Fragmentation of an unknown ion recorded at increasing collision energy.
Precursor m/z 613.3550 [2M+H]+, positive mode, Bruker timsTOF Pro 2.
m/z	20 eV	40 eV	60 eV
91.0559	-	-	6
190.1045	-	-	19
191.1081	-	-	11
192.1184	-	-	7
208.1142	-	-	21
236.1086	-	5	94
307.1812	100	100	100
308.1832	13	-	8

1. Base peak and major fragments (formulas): 307.1812 C17H24FN2O2+, 236.1086 C13H15FNO2+
2. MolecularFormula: C17H23FN2O2
3. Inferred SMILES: O=C(c1ccc(CN2CCCC2)cc1)N1CC(F)CC1CO
